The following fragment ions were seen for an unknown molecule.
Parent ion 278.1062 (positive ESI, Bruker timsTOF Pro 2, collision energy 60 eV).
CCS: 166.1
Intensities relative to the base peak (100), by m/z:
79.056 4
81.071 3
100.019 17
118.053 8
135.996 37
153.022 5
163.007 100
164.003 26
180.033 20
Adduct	[M+H]+
Precursor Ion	C14H17ClN3O+
Fragments	180.033 C8H7ClN3+, 163.007 C8H4ClN2+, 81.071 C6H9+, 79.056 C6H7+
Formula	C14H16ClN3O
Rdbe	8
Smiles	OC1CCC(Nc2ncnc3cc(Cl)ccc23)CC1
Name	4-[(7-chloroquinazolin-4-yl)amino]cyclohexan-1-ol
